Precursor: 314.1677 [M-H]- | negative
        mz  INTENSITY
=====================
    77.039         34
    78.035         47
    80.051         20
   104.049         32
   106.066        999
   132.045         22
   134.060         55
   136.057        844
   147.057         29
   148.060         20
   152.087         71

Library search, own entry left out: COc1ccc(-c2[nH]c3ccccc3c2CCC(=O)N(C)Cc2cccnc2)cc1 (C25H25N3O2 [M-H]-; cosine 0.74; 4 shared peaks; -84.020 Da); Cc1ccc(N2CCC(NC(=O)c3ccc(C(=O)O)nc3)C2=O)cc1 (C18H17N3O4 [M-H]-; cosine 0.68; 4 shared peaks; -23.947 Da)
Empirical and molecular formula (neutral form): C18H22FN3O
What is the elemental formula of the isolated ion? C18H21FN3O-
Annotate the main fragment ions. 152.087 C9H11FN-; 136.057 C8H7FN-; 134.060 C8H8NO-; 106.066 C7H8N-; 78.035 C5H4N-
Unsaturation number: 9
Candidate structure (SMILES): CN(C)Cc1ccc(CNC(=O)c2[nH]ccc2C2CC2)cc1F
MS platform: Bruker timsTOF Pro 2
Which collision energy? 60 eV
CCS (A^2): 188.0
